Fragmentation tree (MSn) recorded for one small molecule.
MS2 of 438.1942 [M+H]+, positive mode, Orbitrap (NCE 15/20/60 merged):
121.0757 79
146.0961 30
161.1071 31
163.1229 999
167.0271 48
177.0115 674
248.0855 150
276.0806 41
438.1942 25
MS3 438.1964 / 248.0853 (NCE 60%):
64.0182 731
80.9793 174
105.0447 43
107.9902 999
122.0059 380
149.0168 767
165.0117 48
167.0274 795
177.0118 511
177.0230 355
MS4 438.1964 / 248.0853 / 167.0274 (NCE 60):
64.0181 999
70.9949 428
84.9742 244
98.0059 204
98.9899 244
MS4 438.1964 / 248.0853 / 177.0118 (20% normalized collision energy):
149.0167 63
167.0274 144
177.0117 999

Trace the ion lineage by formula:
C23H28N5O2S+, minus C11H14N2O gives C12H14N3OS+, minus C4H9N gives C8H5N2OS+
formula	C23H27N5O2S
smiles	CCCC(NC(=O)c1cnc2snc(C)c2c1)C(=O)Nc1cccc(N2CCCC2)c1
